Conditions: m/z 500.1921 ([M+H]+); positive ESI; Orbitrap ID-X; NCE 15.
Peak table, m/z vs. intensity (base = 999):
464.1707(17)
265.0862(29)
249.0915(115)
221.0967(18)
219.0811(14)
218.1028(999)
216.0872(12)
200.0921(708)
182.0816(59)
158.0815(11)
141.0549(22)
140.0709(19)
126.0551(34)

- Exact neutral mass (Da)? 499.1842
- Precursor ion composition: C26H30NO9+
- Which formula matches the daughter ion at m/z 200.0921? C9H14NO4+
- How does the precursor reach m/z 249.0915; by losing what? C9H17NO7
- Formula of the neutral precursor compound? C26H29NO9
- Note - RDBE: 13
- Annotated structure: COCC1OC(OC2OC(=O)C(C(O)c3ccccc3)=C2c2ccccc2)C(NC(C)=O)C(O)C1O
